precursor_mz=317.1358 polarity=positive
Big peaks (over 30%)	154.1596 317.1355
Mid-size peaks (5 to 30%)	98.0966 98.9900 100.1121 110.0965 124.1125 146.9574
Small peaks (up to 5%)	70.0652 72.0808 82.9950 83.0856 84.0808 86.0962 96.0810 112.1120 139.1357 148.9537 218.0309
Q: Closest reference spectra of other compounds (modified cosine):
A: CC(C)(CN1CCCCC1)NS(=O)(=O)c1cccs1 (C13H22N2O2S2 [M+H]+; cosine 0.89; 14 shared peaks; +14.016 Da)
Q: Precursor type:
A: [M+H]+
Q: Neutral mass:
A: 316.1279
Q: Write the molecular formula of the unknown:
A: C14H24N2O2S2
Q: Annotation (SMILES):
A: CC(C)(CN1CCCCCC1)NS(=O)(=O)c1cccs1
Q: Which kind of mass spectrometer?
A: Bruker timsTOF Pro 2
Q: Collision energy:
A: stepped 20/40/60 eV
Q: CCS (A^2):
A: 167.1
